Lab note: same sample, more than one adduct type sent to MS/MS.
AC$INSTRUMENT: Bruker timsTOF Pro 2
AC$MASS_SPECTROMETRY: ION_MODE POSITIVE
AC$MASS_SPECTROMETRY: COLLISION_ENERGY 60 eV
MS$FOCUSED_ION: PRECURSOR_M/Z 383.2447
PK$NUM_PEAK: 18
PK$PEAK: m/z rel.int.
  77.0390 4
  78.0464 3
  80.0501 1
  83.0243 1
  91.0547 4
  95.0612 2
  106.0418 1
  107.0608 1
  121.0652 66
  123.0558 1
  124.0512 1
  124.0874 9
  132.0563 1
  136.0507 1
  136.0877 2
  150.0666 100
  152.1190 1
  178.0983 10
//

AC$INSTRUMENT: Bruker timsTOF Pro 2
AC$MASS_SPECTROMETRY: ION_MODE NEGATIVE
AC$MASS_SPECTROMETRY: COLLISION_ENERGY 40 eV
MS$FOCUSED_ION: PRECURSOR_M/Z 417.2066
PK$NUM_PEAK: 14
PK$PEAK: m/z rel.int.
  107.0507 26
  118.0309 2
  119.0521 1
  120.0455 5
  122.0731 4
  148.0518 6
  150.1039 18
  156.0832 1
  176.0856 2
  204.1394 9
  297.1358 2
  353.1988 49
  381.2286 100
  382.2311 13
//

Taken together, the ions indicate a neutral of 382.2374 from 383.2447 as [M+H]+; 382.2372 from 417.2066 as [M+Cl]-.
- Identify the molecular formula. C22H30N4O2
- Note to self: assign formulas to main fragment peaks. from the [M+Cl]- precursor, 381.2286 C22H29N4O2-, 353.1988 C20H25N4O2-, 204.1394 C13H18NO-, 150.1039 C8H12N3-, 107.0507 C7H7O-
- Structure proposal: COc1ccc(CN(C(=O)Nc2cc(C3CCC3)nn2C)C(C)C2CC2)cc1
